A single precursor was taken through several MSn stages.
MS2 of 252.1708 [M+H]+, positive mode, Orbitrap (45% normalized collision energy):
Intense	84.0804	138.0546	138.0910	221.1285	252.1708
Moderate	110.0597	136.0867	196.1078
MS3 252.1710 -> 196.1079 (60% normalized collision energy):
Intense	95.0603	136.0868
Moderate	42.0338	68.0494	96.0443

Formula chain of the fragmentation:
C13H22N3O2+ -(C4H8)-> C9H14N3O2+
- What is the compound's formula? C13H21N3O2
- Structure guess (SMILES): C1CCN(C(=O)CCc2cc(C)on2)C1CNC
